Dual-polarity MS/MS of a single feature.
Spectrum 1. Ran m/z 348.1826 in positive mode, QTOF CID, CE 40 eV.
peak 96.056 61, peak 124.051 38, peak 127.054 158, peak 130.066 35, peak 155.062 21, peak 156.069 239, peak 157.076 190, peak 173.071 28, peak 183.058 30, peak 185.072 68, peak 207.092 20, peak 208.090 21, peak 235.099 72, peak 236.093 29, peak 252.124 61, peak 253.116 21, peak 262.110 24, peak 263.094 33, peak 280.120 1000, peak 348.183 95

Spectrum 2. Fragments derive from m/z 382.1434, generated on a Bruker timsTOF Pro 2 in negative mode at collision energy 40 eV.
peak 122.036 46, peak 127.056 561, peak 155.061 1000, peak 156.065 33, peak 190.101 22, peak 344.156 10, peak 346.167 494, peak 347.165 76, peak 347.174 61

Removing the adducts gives 347.1753 from 348.1826 as [M+H]+; 347.1740 from 382.1434 as [M+Cl]-.
Q: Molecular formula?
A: C20H21N5O
Q: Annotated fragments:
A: from the [M+Cl]- precursor, 346.167 C20H20N5O-, 155.061 C10H7N2-, 122.036 C5H4N3O-
Q: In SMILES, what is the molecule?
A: Cc1c(NC(=O)c2cnnc(-c3ccccc3)c2)cnn1C1CCCC1
Q: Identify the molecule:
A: N-(1-cyclopentyl-5-methyl-1H-pyrazol-4-yl)-6-phenylpyridazine-4-carboxamide
